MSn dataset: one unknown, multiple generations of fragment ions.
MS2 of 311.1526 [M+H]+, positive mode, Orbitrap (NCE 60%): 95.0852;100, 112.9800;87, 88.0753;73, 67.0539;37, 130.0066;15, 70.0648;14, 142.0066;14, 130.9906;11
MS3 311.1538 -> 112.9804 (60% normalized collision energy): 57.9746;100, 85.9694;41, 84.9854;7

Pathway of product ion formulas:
C14H23N4O2S+ -(C11H22N2O)-> C3HN2OS+
{"formula": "C14H22N4O2S", "smiles": "C1CCCC(CNC(=O)c2cnsn2)(N2CCOCC2)C1"}
